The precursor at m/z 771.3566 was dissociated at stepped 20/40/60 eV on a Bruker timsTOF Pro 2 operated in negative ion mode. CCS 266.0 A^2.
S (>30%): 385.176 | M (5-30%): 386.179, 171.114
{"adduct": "[2M-H]-", "fragments": "171.114 C8H15N2O2-", "formula": "C19H25F3N2O3", "rdbe": "7", "groups": "carboxylic acid; amide; tertiary amine; benzene ring; piperidine; trifluoromethyl", "smiles": "CC(CC(=O)N1CCC(N(C)CC(=O)O)CC1)c1ccccc1C(F)(F)F"}
